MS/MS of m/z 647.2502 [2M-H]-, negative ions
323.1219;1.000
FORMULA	C16H18F2N2O3
INSTRUMENT	Bruker timsTOF Pro 2
COLLISION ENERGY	20 eV
CCS	246.9
